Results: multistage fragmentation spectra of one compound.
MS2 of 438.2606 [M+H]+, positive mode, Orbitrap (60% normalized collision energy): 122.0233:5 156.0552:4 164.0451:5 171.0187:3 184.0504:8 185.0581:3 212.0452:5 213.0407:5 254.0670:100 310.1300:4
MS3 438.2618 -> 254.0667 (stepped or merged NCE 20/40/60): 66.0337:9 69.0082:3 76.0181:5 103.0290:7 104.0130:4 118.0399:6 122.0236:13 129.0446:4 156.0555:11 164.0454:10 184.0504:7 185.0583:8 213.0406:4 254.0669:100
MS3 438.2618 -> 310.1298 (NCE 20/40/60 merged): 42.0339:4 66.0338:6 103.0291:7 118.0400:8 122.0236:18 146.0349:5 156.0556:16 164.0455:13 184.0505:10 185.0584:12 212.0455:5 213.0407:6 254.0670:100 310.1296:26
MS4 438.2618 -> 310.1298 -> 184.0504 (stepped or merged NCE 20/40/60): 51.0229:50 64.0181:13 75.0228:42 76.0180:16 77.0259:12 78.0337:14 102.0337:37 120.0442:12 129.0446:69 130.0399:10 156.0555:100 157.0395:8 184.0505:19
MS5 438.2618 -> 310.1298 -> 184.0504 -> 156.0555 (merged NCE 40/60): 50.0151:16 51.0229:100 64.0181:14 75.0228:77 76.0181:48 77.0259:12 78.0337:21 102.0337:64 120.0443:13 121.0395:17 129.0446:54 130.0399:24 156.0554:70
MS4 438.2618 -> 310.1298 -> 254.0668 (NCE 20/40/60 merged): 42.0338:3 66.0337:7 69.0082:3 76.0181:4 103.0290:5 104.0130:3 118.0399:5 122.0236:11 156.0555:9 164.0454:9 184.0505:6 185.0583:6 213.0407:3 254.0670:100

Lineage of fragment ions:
C23H32N7O2+ -(C11H24N2)-> C12H8N5O2+
C23H32N7O2+ -(C7H16N2)-> C16H16N5O2+ -(C6H10N2O)-> C10H6N3O+ -(CO)-> C9H6N3+
C23H32N7O2+ -(C7H16N2)-> C16H16N5O2+ -(C4H8)-> C12H8N5O2+
Anyone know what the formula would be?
C23H31N7O2
Translate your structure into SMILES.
c1(-c2ccnc(-n3ncc(C(=O)N4CCN(CCC)CC4)c3C)c2)nc(C(C)(C)C)no1
